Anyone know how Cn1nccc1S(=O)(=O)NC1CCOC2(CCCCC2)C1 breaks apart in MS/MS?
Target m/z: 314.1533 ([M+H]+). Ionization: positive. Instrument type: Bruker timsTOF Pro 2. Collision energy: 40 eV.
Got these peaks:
162.034 100
83.061 39
188.049 34
81.071 23
218.061 12
123.118 8
99.081 8
145.004 7
200.048 4
82.054 4
147.023 3
93.070 3
Collision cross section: 180.3
